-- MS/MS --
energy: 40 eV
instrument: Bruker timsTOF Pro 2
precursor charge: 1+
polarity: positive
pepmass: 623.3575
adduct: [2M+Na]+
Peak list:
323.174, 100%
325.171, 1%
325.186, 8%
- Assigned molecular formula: C18H24N2O2
- Major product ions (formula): 323.174 C18H24N2NaO2+
